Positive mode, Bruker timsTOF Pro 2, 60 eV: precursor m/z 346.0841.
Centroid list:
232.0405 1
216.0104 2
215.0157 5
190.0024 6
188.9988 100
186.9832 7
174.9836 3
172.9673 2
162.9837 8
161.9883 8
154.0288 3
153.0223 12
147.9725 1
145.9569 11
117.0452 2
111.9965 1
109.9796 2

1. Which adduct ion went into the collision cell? [M+H]+
2. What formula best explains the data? C13H17Cl2N5O2
3. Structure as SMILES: NC(=O)NCCC(=O)N1CCN(c2ncc(Cl)cc2Cl)CC1
